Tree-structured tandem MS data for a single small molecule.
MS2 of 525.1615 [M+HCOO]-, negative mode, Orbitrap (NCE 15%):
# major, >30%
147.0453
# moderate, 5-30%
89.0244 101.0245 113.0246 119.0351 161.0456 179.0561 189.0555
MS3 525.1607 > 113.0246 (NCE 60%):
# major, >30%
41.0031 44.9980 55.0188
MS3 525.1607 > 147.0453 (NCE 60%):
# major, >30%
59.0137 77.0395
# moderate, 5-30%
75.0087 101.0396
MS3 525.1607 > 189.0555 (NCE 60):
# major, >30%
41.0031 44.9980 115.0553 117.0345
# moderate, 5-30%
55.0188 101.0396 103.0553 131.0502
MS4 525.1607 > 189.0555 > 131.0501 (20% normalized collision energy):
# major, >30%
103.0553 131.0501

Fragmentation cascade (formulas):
C24H29O13- -(C19H24O10)-> C5H5O3-
C24H29O13- -(C15H22O11)-> C9H7O2-
C24H29O13- -(C13H20O10)-> C11H9O3- -(C2H2O2)-> C9H7O-
Q: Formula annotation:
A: C23H28O11
Q: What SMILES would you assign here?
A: COC(=O)C1=CC(O)C(O)C(OC2OC(CO)C(O)C(O)C2OC(=O)C=Cc2ccccc2)C1
